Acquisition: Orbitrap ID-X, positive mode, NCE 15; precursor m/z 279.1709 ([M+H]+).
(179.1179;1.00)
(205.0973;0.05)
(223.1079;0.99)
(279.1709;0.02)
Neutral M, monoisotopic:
278.1630
Formula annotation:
C15H22N2O3
Give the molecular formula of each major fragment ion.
223.1079 C11H15N2O3+, 205.0973 C11H13N2O2+, 179.1179 C10H15N2O+
Molecular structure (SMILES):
c1(C2CCCN(C(=O)OC(C)(C)C)C2)cccc(=O)[nH]1
